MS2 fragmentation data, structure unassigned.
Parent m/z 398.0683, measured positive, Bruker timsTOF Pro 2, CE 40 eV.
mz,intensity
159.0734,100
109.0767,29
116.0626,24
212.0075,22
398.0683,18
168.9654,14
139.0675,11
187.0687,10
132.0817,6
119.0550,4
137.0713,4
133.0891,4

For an [M+H]+ ion, the uncharged species has mass 398.0683 - 1.0073 = 397.0610 Da.
The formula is C17H18BrF2N3O (+2.2 ppm, RDBE 9).
Explaining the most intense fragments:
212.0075 C9H11BrN+, loss of C8H8F2N2O
187.0687 C8H9F2N2O+, loss of C9H10BrN
159.0734 C7H9F2N2+, loss of C10H10BrNO
137.0713 C7H9N2O+, loss of C10H10BrF2N
133.0891 C9H11N+, loss of C8H8BrF2N2O
Which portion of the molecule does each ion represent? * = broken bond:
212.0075 *NC1CC1c1ccccc1Br
187.0687 *C(=O)Cc1c(C)nn(C(F)F)c1C
159.0734 *Cc1c(C)nn(C(F)F)c1C
137.0713 *C(=O)Cc1c(C)nn(*)c1C
Match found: C17H18BrF2N3O / Cc1nn(C(F)F)c(C)c1CC(=O)NC1CC1c1ccccc1Br
